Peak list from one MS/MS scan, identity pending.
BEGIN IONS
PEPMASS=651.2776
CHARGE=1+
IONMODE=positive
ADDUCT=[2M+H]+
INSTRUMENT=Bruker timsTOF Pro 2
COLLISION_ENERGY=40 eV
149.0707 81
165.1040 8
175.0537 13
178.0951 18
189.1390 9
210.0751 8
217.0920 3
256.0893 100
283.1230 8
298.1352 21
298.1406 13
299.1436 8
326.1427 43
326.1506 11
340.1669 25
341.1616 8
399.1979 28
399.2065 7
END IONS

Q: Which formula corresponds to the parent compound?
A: C14H17F2N5O2
Q: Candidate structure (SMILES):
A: COc1ccc(C(=O)N(CC(F)F)C(C)C)cc1-n1cnnn1
